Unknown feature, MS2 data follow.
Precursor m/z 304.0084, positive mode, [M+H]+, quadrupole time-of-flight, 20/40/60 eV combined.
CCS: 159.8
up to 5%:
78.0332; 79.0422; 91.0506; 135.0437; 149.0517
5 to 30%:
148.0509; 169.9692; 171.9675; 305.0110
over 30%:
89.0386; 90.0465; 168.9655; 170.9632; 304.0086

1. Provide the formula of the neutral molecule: C13H10BrN3O
2. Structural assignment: Brc1cccc(COc2nnc3ccccn23)c1
